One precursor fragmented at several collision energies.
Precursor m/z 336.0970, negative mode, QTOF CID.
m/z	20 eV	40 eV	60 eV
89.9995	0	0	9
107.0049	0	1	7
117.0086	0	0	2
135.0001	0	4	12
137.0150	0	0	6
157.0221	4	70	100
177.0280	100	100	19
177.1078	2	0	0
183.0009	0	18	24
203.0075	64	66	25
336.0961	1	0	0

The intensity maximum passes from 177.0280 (C6H4F3N2O-) at low energy to 157.0221 (C6H3F2N2O-) at high energy.
Question: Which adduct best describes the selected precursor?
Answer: [M-H]-
Question: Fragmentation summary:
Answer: 203.0075 C7H2F3N2O2-, 183.0009 C7HF2N2O2-, 177.0280 C6H4F3N2O-, 157.0221 C6H3F2N2O-
Question: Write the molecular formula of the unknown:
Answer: C16H14F3N3O2
Question: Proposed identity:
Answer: 1-[2-oxo-5-(trifluoromethyl)-1,2-dihydropyridin-3-yl]-3-(2-phenylcyclopropyl)urea
Question: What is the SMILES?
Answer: O=C(Nc1cc(C(F)(F)F)c[nH]c1=O)NC1CC1c1ccccc1
